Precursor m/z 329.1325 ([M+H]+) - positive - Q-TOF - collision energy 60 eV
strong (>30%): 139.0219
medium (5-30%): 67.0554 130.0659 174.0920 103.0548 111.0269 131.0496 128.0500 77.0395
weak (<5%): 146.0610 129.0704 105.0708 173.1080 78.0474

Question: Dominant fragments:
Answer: 174.0920 C11H12NO+, 139.0219 C7H7OS+, 130.0659 C9H8N+, 111.0269 C6H7S+, 103.0548 C8H7+
Question: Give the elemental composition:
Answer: C18H20N2O2S
Question: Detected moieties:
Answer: amide; lactam; benzene ring; thiophene
Question: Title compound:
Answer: 4,5-dimethyl-N-[2-(1-oxo-1,2,3,4-tetrahydroisoquinolin-2-yl)ethyl]thiophene-2-carboxamide
Question: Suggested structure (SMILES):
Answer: Cc1cc(C(=O)NCCN2CCc3ccccc3C2=O)sc1C
